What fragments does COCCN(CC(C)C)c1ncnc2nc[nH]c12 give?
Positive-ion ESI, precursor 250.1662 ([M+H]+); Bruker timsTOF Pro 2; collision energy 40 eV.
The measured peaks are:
[162.0779, 100] = C7H8N5+
[135.0671, 33]
[194.1038, 8] = C8H12N5O+
[121.0511, 8] = C5H5N4+
[136.0643, 8]
[119.0355, 8] = C5H3N4+
[94.0404, 5]
[118.0405, 4]
[108.0560, 3]
[120.0432, 3]
[145.0511, 3] = C7H5N4+
[149.0703, 2]
Collision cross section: 155.5
